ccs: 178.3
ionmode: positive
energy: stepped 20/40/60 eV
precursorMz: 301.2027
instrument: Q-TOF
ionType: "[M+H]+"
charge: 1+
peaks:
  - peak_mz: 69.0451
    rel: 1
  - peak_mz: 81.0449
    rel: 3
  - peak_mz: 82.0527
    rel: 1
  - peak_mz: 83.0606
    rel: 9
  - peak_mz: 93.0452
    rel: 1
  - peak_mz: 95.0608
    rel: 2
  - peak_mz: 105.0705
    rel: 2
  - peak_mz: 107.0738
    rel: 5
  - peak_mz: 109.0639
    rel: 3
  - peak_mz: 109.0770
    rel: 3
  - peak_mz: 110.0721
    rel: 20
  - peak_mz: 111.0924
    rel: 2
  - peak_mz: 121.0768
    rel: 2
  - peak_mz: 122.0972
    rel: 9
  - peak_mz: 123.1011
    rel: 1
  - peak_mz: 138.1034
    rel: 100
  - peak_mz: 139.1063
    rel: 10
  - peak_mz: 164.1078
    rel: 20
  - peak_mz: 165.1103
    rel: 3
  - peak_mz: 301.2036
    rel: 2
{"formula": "C17H24N4O", "rdbe": "8", "groups": "amide; aniline nitrogen; benzene ring; pyrazole", "smiles": "CCn1cc(NC(C)CC(=O)Nc2cccc(C)c2C)cn1"}
